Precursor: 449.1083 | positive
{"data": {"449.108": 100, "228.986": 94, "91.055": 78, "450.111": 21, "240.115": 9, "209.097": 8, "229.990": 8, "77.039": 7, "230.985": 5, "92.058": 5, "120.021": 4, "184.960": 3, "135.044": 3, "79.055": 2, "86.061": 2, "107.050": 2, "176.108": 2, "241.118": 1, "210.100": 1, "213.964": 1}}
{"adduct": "[M+H]+", "formula": "C21H25BrN2O4", "smiles": "COc1cc(CNC(=O)C2(O)CCN(Cc3ccccc3)C2)cc(Br)c1OC", "instrument": "Bruker timsTOF Pro 2", "collision_energy": "stepped 20/40/60 eV", "ccs": "200.0"}
